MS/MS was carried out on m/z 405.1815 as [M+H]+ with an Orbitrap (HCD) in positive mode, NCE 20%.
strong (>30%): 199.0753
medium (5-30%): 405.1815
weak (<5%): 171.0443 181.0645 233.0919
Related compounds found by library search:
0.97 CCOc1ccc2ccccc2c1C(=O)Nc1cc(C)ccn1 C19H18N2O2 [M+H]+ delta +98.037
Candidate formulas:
C24H24N2O4 (+1.5 ppm), C16H25F5N2O4 (+1.9 ppm), C11H30Cl2N10S (-2.6 ppm), C15H30ClFN2O7 (+4.1 ppm); 61 CHNOPSFCl formulas within 5 ppm
Which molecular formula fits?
C24H24N2O4
What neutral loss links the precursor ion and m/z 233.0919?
C12H12O
Does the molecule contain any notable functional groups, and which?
amide; lactam; methoxy; benzene ring
Give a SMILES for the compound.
CCOc1ccc2ccccc2c1C(=O)Nc1ccc(N2CCCC2=O)c(OC)c1
